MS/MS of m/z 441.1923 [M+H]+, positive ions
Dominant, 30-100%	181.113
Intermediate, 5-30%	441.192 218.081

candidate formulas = C23H25FN4O4 (-2.2 ppm), C14H32F3N4O4PS (+3.7 ppm), C16H31ClFN6O3P (-4.0 ppm); 93 CHNOPSFCl formulas within 5 ppm
formula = C23H25FN4O4
precursor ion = C23H26FN4O4+
fragments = 218.081 C12H12NO3+; 181.113 C10H14FN2+
groups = lactam, aniline nitrogen, urea, benzene ring, piperazine, aryl fluoride
smiles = O=C(NC1CC(=O)N(c2ccc3c(c2)OCCO3)C1)N1CCN(c2ccc(F)cc2)CC1
instrument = Orbitrap ID-X
collision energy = NCE 15
